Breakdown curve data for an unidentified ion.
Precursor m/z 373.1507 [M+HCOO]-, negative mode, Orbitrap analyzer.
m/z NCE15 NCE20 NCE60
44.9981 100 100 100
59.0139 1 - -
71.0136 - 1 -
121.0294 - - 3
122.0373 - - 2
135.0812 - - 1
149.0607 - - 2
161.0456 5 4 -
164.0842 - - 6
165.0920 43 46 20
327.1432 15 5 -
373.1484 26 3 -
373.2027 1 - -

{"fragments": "165.0920 C10H13O2-, 44.9981 CHO2-", "formula": "C16H24O7", "name": "5-(Hydroxymethyl)-2-(propan-2-yl)phenyl beta-D-glucopyranoside", "smiles": "CC(C)c1ccc(CO)cc1OC1OC(CO)C(O)C(O)C1O"}
